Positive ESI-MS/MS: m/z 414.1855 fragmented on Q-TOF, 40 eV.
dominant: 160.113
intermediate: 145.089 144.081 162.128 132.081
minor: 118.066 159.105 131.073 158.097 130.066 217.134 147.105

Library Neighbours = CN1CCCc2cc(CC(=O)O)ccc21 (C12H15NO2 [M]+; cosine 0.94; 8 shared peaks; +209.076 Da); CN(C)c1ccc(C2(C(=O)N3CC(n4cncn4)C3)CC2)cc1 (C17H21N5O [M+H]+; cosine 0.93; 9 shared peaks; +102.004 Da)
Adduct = [M+H]+
Candidate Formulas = C14H26ClF6N5 (+0.3 ppm), C22H27N3O3S (+2.2 ppm), C22H27F4NS (-4.4 ppm), C14H25F6N3O4 (+8.0 ppm); 112 CHNOPSFCl formulas within 10 ppm
Formula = C22H27N3O3S
Fragments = 162.128 C11H16N+, 160.113 C11H14N+, 145.089 C10H11N+, 144.081 C10H10N+, 132.081 C9H10N+
Smiles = CN(C)c1ccc(C2(C(=O)N3CCN(S(C)(=O)=O)c4ccccc4C3)CC2)cc1
